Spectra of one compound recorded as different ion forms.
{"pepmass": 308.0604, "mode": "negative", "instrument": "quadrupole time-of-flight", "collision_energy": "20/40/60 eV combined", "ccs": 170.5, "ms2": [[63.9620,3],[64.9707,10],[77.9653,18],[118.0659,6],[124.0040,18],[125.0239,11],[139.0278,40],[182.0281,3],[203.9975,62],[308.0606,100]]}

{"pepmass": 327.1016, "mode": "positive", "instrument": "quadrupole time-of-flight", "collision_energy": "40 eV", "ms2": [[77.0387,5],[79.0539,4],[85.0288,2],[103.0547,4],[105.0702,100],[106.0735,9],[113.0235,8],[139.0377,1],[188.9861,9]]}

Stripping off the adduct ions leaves 309.0677 from 308.0604 as [M-H]-; 309.0678 from 327.1016 as [M+NH4]+.
{"formula": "C14H15NO5S", "fragments": "from the [M+NH4]+ precursor, 188.9861 C6H5O5S+; 113.0235 C5H5O3+; 105.0702 C8H9+; 103.0547 C8H7+; 77.0387 C6H5+", "smiles": "COC(=O)c1ccc(S(=O)(=O)NCc2ccccc2C)o1", "name": "methyl 5-{[(2-methylphenyl)methyl]sulfamoyl}furan-2-carboxylate"}
